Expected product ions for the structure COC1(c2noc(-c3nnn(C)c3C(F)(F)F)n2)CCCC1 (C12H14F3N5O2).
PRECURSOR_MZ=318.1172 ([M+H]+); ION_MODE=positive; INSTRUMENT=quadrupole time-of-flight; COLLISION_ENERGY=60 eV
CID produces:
110.022;999
68.996;536 CF3+
67.055;155 C5H7+
99.081;143 C6H11O+
65.040;105
137.034;79 C6H5N2O2+
95.011;60
94.066;59
Ion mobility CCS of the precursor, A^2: 232.1
